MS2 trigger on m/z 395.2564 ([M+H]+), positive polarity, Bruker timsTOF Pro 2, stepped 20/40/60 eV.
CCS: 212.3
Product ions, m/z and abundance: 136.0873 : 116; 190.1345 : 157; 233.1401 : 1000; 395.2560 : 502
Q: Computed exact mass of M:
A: 394.2481
Q: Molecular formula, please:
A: C22H30N6O
Q: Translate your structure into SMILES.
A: Cc1cc(N2CCC(NC(=O)N3CCC(c4ccncc4)CC3)CC2)nc(C)n1
